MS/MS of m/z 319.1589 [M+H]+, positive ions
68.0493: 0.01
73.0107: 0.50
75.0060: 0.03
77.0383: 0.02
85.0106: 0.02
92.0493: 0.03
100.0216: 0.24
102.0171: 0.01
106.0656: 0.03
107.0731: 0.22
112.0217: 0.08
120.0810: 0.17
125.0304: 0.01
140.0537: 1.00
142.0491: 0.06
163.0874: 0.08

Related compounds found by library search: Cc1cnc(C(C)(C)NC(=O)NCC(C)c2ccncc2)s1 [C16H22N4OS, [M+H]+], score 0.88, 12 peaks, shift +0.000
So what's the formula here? C16H22N4OS
For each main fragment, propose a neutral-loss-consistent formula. 163.0874 C9H11N2O+; 140.0537 C7H10NS+; 120.0810 C8H10N+; 107.0731 C7H9N+; 100.0216 C4H6NS+
Rings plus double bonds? 8
Molecular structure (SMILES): Cc1ccc(CCNC(=O)NC(C)(C)c2ncc(C)s2)cn1
Instrument: Bruker timsTOF Pro 2
Collision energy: 60 eV
Collision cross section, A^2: 167.5
